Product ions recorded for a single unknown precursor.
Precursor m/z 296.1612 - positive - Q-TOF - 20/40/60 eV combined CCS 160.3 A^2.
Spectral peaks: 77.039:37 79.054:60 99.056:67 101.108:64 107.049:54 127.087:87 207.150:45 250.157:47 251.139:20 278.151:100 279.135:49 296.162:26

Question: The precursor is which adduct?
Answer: [M+H]+
Question: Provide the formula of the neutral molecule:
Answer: C14H21N3O4
Question: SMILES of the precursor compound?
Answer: NC(=O)N1CCCN(C(=O)C2(C(=O)O)CC=CCC2)CC1
Question: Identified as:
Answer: 1-(4-carbamoyl-1,4-diazepane-1-carbonyl)cyclohex-3-ene-1-carboxylic acid
